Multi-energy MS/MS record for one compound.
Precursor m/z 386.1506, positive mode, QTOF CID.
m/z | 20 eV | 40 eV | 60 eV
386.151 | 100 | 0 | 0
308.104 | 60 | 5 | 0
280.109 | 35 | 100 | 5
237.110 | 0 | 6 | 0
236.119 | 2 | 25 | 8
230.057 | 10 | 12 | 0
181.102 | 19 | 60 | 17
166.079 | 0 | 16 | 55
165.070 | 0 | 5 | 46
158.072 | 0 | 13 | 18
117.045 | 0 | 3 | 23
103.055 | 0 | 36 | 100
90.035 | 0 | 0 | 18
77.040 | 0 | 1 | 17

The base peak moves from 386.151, C23H20N3O3+, at the lowest energy to 103.055, C8H7+, at the highest.
Q: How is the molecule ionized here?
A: [M+H]+
Q: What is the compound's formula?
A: C23H19N3O3
Q: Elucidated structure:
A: CC(C(=O)Nc1cccc(-c2noc(=O)[nH]2)c1)(c1ccccc1)c1ccccc1
